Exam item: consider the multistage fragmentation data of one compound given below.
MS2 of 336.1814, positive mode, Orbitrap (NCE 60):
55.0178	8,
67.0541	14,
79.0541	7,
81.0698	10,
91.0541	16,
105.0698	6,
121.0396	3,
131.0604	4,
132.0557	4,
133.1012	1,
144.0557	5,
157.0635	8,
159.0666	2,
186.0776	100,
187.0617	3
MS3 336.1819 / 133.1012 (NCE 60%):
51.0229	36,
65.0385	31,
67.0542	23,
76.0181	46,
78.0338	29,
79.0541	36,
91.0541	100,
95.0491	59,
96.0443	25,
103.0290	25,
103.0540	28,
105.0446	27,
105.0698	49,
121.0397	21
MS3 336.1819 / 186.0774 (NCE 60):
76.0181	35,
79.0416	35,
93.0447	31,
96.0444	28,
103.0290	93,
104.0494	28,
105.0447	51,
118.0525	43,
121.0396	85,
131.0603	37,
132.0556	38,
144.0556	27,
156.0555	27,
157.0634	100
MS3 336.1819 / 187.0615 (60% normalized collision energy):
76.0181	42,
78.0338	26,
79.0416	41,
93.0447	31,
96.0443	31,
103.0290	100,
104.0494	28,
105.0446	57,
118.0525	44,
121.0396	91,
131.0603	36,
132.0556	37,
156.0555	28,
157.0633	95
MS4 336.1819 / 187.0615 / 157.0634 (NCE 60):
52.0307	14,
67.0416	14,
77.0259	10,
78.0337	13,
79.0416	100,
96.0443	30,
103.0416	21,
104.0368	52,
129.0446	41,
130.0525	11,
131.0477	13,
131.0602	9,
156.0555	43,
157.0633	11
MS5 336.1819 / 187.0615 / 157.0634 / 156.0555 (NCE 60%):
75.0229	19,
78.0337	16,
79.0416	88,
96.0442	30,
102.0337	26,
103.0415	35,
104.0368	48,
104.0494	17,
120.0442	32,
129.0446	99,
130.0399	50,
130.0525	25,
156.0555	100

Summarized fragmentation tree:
C19H22N5O+, minus C10H14O gives C9H8N5+
ADDUCT	[M+H]+
FORMULA	C19H21N5O
SMILES	c1(-c2noc(C3CC3C3CCCCC3)n2)cccnc1-n1cccn1
